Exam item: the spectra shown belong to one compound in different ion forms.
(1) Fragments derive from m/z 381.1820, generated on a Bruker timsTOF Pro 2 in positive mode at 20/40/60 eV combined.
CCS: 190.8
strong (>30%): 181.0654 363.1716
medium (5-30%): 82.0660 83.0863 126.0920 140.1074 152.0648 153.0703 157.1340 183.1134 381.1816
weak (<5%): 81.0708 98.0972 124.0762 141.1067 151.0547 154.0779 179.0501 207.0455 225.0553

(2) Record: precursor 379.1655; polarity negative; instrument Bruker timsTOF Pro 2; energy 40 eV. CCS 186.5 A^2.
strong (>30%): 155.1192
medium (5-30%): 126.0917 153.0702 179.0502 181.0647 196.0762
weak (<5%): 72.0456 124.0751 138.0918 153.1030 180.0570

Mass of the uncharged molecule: 380.1747 from 381.1820 as [M+H]+; 380.1728 from 379.1655 as [M-H]-.
FORMULA	C22H24N2O4
FRAGMENTS	from the [M-H]- precursor, 196.0762 C13H10NO-; 179.0502 C13H7O-; 155.1192 C8H15N2O-; 153.0702 C12H9-; 126.0917 C7H12NO-
SMILES	CNC(=O)CC1CCN(C(=O)c2ccccc2-c2ccccc2C(=O)O)CC1
